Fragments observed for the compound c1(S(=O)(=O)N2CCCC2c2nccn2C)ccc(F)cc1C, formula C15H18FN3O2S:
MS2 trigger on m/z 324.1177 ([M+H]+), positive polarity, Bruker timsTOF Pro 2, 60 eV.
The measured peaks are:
81.045 128
83.030 176
83.061 97 C4H7N2+
95.062 119
96.069 144 C5H8N2+
107.061 811
109.045 999 C7H6F+
119.061 153
120.069 186 C7H8N2+
121.077 494
133.077 125
135.092 105 C8H11N2+
Collision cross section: 168.5
